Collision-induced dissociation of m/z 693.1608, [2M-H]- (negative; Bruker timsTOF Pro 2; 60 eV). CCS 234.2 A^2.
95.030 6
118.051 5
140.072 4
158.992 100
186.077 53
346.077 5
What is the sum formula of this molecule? C14H18FNO6S. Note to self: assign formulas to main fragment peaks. 346.077 C14H17FNO6S-; 186.077 C8H12NO4-; 158.992 C6H4FO2S-; 118.051 C4H8NO3-; 95.030 C6H4F-. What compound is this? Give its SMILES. CC(CC(=O)NCC(C)(O)C(=O)O)S(=O)(=O)c1ccc(F)cc1. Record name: 3-[3-(4-fluorobenzenesulfonyl)butanamido]-2-hydroxy-2-methylpropanoic acid.
